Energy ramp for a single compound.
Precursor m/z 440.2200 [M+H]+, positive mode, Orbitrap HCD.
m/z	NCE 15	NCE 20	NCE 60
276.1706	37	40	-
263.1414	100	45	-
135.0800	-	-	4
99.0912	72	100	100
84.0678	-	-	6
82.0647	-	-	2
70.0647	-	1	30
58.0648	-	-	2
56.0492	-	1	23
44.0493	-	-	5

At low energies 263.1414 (C12H16FN6+) dominates the spectrum; 99.0912 (C5H11N2+) does so at high energies.
FRAGMENTS: 276.1706 C15H22N3O2+, 263.1414 C12H16FN6+, 99.0912 C5H11N2+, 70.0647 C4H8N+, 56.0492 C3H6N+
FORMULA: C22H26FN7O2
SMILES: COc1ccc(CCNC(=O)N2CCN(Cc3nnnn3-c3cccc(F)c3)CC2)cc1
